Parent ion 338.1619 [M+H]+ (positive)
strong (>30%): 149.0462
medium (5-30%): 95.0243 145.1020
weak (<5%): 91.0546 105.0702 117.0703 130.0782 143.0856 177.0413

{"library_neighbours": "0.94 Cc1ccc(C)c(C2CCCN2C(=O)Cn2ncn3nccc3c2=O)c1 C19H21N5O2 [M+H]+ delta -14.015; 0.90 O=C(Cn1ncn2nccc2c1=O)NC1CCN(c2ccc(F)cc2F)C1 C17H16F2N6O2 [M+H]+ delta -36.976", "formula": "C18H19N5O2", "fragments": "149.0462 C6H5N4O+; 145.1020 C11H13+; 130.0782 C10H10+; 105.0702 C8H9+", "smiles": "Cc1ccccc1C1CCCN1C(=O)Cn1ncn2nccc2c1=O", "instrument": "Bruker timsTOF Pro 2", "collision_energy": "40 eV", "ccs": "176.5"}
